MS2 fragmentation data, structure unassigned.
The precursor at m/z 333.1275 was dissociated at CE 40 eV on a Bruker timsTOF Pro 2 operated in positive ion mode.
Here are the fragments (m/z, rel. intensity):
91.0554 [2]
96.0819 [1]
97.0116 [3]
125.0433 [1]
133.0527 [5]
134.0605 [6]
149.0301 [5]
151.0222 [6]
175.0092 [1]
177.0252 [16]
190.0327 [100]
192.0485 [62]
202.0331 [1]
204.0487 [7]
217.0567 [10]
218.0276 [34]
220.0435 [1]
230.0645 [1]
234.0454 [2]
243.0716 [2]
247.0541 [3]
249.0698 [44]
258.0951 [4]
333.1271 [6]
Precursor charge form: [M+H]+
Composition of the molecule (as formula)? C17H20N2O3S
What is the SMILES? C1CC1(CO)CN(C)C(=O)c1cnc(-c2ccc(OC)cc2)s1
